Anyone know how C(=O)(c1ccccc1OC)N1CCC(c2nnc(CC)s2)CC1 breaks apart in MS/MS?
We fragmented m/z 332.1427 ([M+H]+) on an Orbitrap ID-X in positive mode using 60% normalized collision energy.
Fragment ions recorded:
77.0382 46
79.0539 56
91.0538 75
95.0488 112
105.0442 37
135.0437 999
